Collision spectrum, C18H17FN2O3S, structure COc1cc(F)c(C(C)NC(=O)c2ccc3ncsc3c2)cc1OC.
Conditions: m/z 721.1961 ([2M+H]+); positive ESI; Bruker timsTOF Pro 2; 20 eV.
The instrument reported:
peakList = [(183.080,31),(183.084,37),(205.044,34),(361.102,100,"C18H18FN2O3S+")]
CCS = 261.3
